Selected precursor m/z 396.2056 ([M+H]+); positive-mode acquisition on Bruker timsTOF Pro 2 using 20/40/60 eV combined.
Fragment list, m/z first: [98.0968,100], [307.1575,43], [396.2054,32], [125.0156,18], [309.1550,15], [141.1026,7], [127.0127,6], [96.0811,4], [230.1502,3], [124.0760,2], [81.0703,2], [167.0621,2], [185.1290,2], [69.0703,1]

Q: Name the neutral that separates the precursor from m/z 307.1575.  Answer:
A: C3H7NO2
Q: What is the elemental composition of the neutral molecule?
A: C20H30ClN3O3
Q: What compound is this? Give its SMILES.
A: CC(C)C(NC(=O)N1CCCC(N(C)CC(=O)O)CC1)c1ccccc1Cl
